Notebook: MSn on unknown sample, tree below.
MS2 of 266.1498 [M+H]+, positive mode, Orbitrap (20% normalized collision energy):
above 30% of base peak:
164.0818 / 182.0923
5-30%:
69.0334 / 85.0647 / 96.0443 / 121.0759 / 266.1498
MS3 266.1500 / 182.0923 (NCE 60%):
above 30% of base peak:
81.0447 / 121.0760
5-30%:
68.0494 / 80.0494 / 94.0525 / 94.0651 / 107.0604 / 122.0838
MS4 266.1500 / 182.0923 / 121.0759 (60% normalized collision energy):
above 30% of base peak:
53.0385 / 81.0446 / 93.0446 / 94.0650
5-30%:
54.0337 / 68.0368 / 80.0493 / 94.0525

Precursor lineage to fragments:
C13H20N3O3+, minus C5H8O gives C8H12N3O2+, minus CH3NO2 gives C7H9N2+
formula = C13H19N3O3
smiles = O=C(NOC1CCCCO1)C1CCCn2nccc21
